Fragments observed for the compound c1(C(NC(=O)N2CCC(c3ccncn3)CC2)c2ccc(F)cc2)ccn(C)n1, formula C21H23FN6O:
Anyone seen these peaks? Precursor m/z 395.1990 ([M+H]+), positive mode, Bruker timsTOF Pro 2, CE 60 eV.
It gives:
m/z (Th),Abundance,annotation
101.0408,4,
121.0477,4,
128.0498,11,C9H6N+
135.0611,5,
146.0549,6,
147.0489,18,
148.0562,100,
161.0611,3,
162.0734,56,
169.0792,6,
172.0552,17,C11H7FN+
173.0516,6,C10H6FN2+
174.0595,42,C10H7FN2+
187.0671,5,C11H8FN2+
188.0748,6,C11H9FN2+
189.0830,78,C11H10FN2+
CCS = 281.9
